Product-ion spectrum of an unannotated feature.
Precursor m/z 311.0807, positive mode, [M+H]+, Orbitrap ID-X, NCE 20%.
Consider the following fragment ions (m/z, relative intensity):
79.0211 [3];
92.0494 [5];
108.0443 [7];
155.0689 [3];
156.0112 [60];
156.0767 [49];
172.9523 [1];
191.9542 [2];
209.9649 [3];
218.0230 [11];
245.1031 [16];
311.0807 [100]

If [M+H]+ is correct, the neutral compound is 311.0807 - 1.0073 = 310.0734 Da.
Got 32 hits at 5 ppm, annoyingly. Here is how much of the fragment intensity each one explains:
C12H14N4O4S -0.5 ppm, 96%
C10H8F2N8O2 -1.3 ppm, 84%
C11H12FN6O2P -3.0 ppm, 84%
C9H15FN4O5S -4.2 ppm, 86%
On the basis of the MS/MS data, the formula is C12H14N4O4S (-0.5 ppm; 8 rings and double bonds).
Going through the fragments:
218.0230 C6H8N3O4S+, loss of C6H7N
156.0767 C6H10N3O2+, loss of C6H5NO2S
156.0112 C6H6NO2S+, loss of C6H9N3O2
92.0494 C6H6N+, loss of C6H9N3O4S
Which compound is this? sulfadimethoxine, C12H14N4O4S, SMILES S(=O)(=O)(Nc1cc(OC)nc(OC)n1)c1ccc(N)cc1.
